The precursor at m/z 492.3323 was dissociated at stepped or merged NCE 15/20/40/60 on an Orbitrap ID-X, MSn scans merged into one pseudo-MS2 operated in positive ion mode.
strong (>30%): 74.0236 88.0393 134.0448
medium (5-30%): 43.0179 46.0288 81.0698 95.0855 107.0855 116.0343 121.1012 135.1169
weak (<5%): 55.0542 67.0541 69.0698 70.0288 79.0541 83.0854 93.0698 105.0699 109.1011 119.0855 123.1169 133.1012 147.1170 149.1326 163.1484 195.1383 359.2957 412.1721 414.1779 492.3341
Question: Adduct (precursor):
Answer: [M+H]+
Question: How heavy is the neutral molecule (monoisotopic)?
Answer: 491.3247
Question: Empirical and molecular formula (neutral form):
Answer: C28H45NO6
Question: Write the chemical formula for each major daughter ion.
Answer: 134.0448 C4H8NO4+; 88.0393 C3H6NO2+; 74.0236 C2H4NO2+
Question: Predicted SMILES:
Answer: C1CC(OC(=O)C(N)CC(=O)O)CC2CCC3C(CCC4(C)C(C(C)CCC(=O)O)CCC34)C12C
Question: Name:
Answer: alpha-2,3-sialyltransferase-IN-1
